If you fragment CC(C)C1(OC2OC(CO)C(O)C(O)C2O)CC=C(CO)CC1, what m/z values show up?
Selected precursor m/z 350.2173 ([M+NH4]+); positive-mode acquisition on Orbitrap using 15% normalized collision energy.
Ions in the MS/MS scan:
85.0282 10 C4H5O2+
93.0697 3 C7H9+
127.0390 5 C6H7O3+
135.1169 100 C10H15+
145.0497 14 C6H9O4+
153.1275 15 C10H17O+
163.0604 9 C6H11O5+
297.1710 2 C16H25O5+
